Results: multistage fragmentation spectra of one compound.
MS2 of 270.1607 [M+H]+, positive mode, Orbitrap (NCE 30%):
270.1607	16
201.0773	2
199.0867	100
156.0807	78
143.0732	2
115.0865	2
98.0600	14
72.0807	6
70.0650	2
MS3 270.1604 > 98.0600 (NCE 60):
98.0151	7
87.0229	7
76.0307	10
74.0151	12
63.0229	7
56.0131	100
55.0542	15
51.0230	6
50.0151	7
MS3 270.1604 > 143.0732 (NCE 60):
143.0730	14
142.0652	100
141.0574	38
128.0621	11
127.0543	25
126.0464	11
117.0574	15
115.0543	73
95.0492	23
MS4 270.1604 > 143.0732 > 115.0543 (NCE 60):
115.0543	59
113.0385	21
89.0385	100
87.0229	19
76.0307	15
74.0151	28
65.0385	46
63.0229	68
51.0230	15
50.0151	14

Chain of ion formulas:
C16H20N3O+ -(C11H12N2)-> C5H8NO+
C16H20N3O+ -(C6H11N2O)-> C10H9N+ -(CH2N)-> C9H7+
Formula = C16H19N3O
Smiles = O=C(NCCc1ccc2ncccc2c1)N1CCCC1
